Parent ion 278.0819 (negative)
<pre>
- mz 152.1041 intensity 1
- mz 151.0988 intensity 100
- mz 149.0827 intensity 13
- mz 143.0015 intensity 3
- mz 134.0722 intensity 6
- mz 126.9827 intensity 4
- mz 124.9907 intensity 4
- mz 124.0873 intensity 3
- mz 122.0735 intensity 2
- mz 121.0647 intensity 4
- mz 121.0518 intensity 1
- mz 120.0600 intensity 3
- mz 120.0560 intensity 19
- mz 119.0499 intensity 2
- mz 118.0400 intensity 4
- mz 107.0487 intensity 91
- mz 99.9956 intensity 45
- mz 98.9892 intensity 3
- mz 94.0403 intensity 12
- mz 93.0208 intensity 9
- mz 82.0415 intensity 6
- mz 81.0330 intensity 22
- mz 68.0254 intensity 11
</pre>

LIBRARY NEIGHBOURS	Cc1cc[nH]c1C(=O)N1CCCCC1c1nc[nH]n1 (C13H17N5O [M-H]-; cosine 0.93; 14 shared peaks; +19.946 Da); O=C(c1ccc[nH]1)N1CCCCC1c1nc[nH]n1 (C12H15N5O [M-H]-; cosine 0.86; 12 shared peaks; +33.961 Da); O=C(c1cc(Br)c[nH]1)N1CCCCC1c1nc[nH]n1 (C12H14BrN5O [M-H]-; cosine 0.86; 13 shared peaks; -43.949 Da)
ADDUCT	[M-H]-
CANDIDATE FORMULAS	C15H15F2NS (-0.5 ppm), C12H14ClN5O (+1.8 ppm), C8H18N5O2PS (-9.7 ppm); 32 CHNOPSFCl formulas within 10 ppm
FORMULA	C12H14ClN5O
FRAGMENTS	151.0988 C7H11N4-, 149.0827 C7H9N4-, 120.0560 C6H6N3-, 99.9956 C4H3ClN-, 81.0330 C5H5O-
NAME	1-(4-chloro-1H-pyrrole-2-carbonyl)-2-(1H-1,2,4-triazol-3-yl)piperidine
SMILES	O=C(c1cc(Cl)c[nH]1)N1CCCCC1c1nc[nH]n1
INSTRUMENT	Bruker timsTOF Pro 2
COLLISION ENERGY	60 eV
CCS	161.8
